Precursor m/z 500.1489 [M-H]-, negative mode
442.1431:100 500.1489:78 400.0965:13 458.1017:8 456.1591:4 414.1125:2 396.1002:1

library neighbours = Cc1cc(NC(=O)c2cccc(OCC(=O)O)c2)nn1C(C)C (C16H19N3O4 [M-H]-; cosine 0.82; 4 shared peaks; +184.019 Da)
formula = C24H27N3O7S
precursor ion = C24H26N3O7S-
neutral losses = C3H6 (propene) to 458.1017
name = Asapiprant
smiles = CC(C)Oc1ccc(S(=O)(=O)N2CCN(c3ccc(-c4ncco4)c(OCC(=O)O)c3)CC2)cc1
instrument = Orbitrap ID-X
collision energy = NCE 20
